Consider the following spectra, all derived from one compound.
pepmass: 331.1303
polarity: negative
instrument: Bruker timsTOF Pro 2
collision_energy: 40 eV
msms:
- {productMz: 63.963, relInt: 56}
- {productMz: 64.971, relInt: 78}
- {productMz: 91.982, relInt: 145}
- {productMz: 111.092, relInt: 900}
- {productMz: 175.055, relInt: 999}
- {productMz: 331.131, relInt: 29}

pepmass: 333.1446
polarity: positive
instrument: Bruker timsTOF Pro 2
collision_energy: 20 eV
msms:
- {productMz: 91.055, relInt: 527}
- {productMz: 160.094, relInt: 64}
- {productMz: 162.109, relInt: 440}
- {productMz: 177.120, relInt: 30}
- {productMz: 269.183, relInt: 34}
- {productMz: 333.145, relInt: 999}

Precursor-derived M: 332.1376 from 331.1303 as [M-H]-, 332.1373 from 333.1446 as [M+H]+.
- What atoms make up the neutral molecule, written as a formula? C15H22F2N2O2S
- Which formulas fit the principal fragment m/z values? from the [M-H]- precursor, 175.055 C6H11N2O2S-; 111.092 C6H11N2-; 91.982 CH2NO2S-; 64.971 HO2S-; 63.963 O2S-
- Connectivity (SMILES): O=S(=O)(Cc1ccccc1)NCC1CCN(CC(F)F)CC1
